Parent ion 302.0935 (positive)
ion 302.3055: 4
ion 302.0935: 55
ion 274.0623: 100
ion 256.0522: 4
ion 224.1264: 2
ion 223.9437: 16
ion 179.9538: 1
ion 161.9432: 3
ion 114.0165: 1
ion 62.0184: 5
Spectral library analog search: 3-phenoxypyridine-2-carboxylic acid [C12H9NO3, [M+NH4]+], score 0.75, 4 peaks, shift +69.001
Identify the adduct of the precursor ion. [M+H]+
Empirical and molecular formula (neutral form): C15H12FN3O3
Annotated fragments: 274.0623 C13H9FN3O3+, 256.0522 C13H7FN3O2+
SMILES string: CCOC(=O)c1cn2cc(-c3ccc(F)cc3)[nH]c(=O)c2n1
Instrument: Orbitrap ID-X
Which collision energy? NCE 20
